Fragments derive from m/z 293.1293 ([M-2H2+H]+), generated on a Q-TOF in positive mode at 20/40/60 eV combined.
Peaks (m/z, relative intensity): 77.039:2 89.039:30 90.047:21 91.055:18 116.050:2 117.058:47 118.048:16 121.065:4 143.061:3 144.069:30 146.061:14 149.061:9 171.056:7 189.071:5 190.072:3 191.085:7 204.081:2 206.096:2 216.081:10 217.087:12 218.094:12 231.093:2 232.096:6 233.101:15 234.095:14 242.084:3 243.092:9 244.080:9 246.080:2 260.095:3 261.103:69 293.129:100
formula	C18H20N2O2
fragments	261.103 C17H13N2O+; 243.092 C17H11N2+; 146.061 C9H8NO+; 144.069 C9H8N2+; 117.058 C8H7N+; 91.055 C7H7+; 90.047 C7H6+; 89.039 C7H5+
smiles	Cc1nc(O)ccc1C(=O)N1CCCc2ccccc2CC1
